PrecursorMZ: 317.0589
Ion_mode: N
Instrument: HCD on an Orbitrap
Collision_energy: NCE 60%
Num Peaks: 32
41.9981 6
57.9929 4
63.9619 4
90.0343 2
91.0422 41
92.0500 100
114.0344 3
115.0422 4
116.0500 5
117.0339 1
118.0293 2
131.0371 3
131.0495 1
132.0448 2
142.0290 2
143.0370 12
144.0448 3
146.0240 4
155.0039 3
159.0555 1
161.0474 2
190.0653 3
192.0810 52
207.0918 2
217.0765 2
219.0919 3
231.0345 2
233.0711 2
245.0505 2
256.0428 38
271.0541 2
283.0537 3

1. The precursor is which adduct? [M-H]-
2. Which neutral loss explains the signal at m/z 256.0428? CH3NO2
3. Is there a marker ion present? 41.9981 = cyanate
4. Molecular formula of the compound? C15H14N2O4S
5. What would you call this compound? Belinostat
6. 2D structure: O=C(C=Cc1cccc(S(=O)(=O)Nc2ccccc2)c1)NO
